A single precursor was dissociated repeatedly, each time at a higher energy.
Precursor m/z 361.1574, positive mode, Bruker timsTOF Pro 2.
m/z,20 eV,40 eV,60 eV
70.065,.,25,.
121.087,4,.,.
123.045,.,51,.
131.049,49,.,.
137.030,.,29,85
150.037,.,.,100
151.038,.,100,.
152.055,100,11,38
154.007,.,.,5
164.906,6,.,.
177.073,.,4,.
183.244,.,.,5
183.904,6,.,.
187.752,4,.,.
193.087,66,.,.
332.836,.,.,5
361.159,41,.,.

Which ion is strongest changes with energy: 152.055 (C8H10NS+) at the low end, 150.037 (C8H8NS+) at the high end.
- Determine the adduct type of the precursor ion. [M+H]+
- What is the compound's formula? C19H24N2O3S
- Which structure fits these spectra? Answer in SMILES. CC(C)Oc1ccccc1CNc1cccc(S(=O)(=O)NC2CC2)c1
